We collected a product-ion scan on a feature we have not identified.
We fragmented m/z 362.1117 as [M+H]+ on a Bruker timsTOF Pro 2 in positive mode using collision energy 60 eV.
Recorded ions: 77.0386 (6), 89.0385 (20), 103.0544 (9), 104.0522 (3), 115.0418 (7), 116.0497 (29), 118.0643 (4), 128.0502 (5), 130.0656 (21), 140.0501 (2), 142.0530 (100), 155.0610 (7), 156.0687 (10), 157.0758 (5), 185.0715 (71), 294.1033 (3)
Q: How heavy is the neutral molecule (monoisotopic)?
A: 361.1038
Q: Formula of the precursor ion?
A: C18H15F3N3O2+
Q: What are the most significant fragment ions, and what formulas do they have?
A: 157.0758 C10H9N2+, 156.0687 C10H8N2+, 142.0530 C9H6N2+, 128.0502 C6H7FNO+, 77.0386 C6H5+
Q: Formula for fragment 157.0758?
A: C10H9N2+
Q: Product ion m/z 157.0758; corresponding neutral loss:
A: C8H6F3NO2
Q: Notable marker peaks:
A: 77.0386 = phenyl
Q: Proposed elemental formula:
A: C18H14F3N3O2
Q: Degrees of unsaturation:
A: 12
Q: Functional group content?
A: amide, benzene ring, pyrazole, aryl fluoride
Q: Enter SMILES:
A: Cc1cc(C(=O)Nc2ccc(OC(F)F)c(F)c2)nn1-c1ccccc1
